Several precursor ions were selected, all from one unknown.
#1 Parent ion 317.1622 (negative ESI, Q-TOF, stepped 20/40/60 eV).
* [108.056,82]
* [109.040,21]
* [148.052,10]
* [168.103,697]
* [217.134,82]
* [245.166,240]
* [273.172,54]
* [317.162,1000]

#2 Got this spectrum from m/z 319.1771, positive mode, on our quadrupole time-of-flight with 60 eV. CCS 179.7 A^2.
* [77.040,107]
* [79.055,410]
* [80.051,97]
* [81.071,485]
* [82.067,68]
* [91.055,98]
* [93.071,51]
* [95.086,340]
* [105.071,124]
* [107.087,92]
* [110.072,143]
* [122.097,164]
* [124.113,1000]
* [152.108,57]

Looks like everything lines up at 318.1695 from 317.1622 as [M-H]-, 318.1698 from 319.1771 as [M+H]+ neutral.
{"formula": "C16H22N4O3", "fragments": "from the [M-H]- precursor, 273.172 C15H21N4O-, 168.103 C9H14NO2-, 108.056 C5H6N3-", "smiles": "O=C(O)C1CC2CCCCC2N1C(=O)Cn1cc(C2CC2)nn1", "name": "1-[2-(4-cyclopropyl-1H-1,2,3-triazol-1-yl)acetyl]-octahydro-1H-indole-2-carboxylic acid"}
